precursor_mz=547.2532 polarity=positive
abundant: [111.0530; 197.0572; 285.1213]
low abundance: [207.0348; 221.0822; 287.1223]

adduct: [2M+Na]+
formula: C14H18N2O3
fragments: 285.1213 C14H18N2NaO3+; 197.0572 C11H10NaO2+; 111.0530 C3H8N2NaO+
smiles: CN(CC(N)=O)C(=O)c1cc2c(cc1O)CCCC2
instrument: Bruker timsTOF Pro 2
collision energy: 40 eV
ccs: 222.7
